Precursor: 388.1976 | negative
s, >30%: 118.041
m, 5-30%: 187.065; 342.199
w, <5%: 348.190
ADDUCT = [M+HCOO]-
FORMULA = C18H25N5O2
FRAGMENTS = 118.041 C6H4N3-
RDBE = 9
GROUPS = urea, pyridine, pyrrolidine
SMILES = CC(NC(=O)N1CCC(C2CCOCC2)C1)c1nnc2ccccn12
INSTRUMENT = Bruker timsTOF Pro 2
COLLISION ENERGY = 40 eV
CCS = 256.9
